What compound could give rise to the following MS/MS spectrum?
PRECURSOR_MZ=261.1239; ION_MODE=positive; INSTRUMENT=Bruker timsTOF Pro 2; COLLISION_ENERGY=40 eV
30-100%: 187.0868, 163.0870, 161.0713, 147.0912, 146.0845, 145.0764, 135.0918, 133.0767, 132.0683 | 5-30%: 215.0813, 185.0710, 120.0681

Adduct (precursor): [M+H]+. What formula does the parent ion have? C14H17N2O3+. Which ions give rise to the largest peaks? 163.0870 C9H11N2O+, 146.0845 C9H10N2+, 145.0764 C9H9N2+, 135.0918 C8H11N2+, 133.0767 C8H9N2+. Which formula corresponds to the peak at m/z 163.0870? C9H11N2O+. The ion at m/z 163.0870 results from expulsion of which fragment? C5H6O2. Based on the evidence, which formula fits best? C14H16N2O3. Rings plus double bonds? 8. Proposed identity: 1-methyl-4-(oxolane-3-carbonyl)-1,2,3,4-tetrahydroquinoxalin-2-one. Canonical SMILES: CN1C(=O)CN(C(=O)C2CCOC2)c2ccccc21.
